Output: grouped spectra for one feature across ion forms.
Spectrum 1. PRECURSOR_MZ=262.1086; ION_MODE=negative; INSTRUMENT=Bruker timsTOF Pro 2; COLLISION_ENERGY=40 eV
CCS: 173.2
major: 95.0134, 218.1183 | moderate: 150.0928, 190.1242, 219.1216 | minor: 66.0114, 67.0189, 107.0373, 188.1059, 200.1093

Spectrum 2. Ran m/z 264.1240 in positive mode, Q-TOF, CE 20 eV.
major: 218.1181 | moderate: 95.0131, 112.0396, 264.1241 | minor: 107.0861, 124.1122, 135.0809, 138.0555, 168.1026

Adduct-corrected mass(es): 263.1159 from 262.1086 as [M-H]-, 263.1167 from 264.1240 as [M+H]+.
Question: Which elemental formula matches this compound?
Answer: C14H17NO4
Question: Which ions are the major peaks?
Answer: from the [M-H]- precursor, 218.1183 C13H16NO2-, 190.1242 C12H16NO-, 150.0928 C9H12NO-, 107.0373 C6H5NO-, 95.0134 C5H3O2-
Question: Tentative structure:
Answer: c1(C(=O)N2C(C(=O)O)CC3CCCCC32)ccco1
